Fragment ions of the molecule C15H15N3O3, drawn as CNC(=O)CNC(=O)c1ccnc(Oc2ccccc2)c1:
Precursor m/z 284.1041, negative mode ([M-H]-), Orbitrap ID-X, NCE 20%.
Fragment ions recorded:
113.035:100[C4H5N2O2-] 284.103:87[C15H14N3O3-] 227.082:9[C13H11N2O2-] 253.061:7[C14H9N2O3-] 85.040:6[C3H5N2O-] 93.034:5[C6H5O-] 170.060:3[C11H8NO-] 41.998:3[CNO-]
